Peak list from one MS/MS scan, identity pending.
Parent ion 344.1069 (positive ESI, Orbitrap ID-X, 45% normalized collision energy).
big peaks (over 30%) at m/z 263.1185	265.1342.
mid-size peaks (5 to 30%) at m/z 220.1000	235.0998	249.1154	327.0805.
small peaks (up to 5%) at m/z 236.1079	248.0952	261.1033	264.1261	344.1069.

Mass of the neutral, [M+H]+ basis: 344.1069 - 1.0073 = 343.0996 Da
With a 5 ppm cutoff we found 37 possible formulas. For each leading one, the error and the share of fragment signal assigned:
C9H19ClFN7O2S +0.8 ppm, 96%
C17H17N3O3S +1.6 ppm, 100%
C9H18F5N3O3S +2.1 ppm, 100%
C13H16F2N5O2P -3.9 ppm, 92%
Equal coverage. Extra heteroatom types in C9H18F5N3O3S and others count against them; C17H17N3O3S stands (+1.6 ppm, RDBE 11).
Annotated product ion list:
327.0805 C17H15N2O3S+, loss of ammonia (H3N)
265.1342 C17H17N2O+, loss of HNO2S
263.1185 C17H15N2O+, loss of H3NO2S
249.1154 C17H15NO+, loss of H3N2O2S
235.0998 C16H13NO+, loss of CH5N2O2S
Annotation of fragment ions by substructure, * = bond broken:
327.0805 *S(=O)(=O)NCc1ccc(-c2ccnc3cc(OC)ccc23)cc1
265.1342 *NCc1ccc(-c2ccnc3cc(OC)ccc23)cc1
263.1185 *NCc1ccc(-c2ccnc3cc(OC)ccc23)cc1
249.1154 *Cc1ccc(-c2ccnc3cc(OC)ccc23)cc1
Name: Enpp-1-IN-1; Formula: C17H17N3O3S; SMILES: c1cc(CNS(N)(=O)=O)ccc1-c1ccnc2cc(OC)ccc12
